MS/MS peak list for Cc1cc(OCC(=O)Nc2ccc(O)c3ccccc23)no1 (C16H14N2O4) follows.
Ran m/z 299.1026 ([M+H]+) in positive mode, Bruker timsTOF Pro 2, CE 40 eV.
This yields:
strong (>30%): 127.055 128.062 129.070 145.066 157.066 172.077
medium (5-30%): 85.029 91.055 100.040 112.040 115.054 117.071 130.065 143.072 144.081 154.066 155.051 158.061 197.071 200.069
Ion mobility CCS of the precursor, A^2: 168.5
